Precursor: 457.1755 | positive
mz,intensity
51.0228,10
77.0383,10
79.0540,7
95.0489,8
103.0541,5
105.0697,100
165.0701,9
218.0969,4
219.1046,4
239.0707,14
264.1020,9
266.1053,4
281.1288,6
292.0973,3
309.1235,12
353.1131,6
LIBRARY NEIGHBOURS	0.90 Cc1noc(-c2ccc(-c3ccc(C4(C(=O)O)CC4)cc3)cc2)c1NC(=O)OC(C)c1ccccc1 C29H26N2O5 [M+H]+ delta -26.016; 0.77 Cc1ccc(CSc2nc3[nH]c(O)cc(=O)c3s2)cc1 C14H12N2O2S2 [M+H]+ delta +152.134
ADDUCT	[M+H]+
NEUTRAL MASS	456.1685
FORMULA	C27H24N2O5
CLASS	Benzene and substituted derivatives / Biphenyls and derivatives
SMILES	Cc1noc(-c2ccc(-c3ccc(CC(=O)O)cc3)cc2)c1NC(=O)OC(C)c1ccccc1
INSTRUMENT	Orbitrap ID-X, MSn scans merged into one pseudo-MS2
COLLISION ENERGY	stepped or merged NCE 15/20/40/60
